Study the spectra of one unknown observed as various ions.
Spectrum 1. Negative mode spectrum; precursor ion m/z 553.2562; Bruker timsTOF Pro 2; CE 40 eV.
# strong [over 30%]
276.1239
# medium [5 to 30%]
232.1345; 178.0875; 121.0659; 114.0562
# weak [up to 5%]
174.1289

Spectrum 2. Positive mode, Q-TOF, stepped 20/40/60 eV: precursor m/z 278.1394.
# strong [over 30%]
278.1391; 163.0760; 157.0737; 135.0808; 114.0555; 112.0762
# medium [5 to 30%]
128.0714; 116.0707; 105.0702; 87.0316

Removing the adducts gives 277.1317 from 553.2562 as [2M-H]-, 277.1321 from 278.1394 as [M+H]+.
FORMULA	C15H19NO4
FRAGMENTS	from the [2M-H]- precursor, 276.1239 C15H18NO4-, 232.1345 C14H18NO2-, 178.0875 C10H12NO2-, 121.0659 C8H9O-, 114.0562 C5H8NO2-
SMILES	Cc1cccc(C)c1OCC(=O)N1CCC(C(=O)O)C1
